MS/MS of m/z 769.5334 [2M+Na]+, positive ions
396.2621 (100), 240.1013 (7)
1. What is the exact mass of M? 373.2729
2. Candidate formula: C22H35N3O2
3. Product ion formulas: 396.2621 C22H35N3NaO2+; 240.1013 C15H14NO2+
4. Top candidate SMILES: C1CN(CC(C)C)CCC1NC(=O)NCC1CCCc2cc(OC)ccc21
5. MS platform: Bruker timsTOF Pro 2
6. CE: stepped 20/40/60 eV
7. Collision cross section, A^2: 283.8
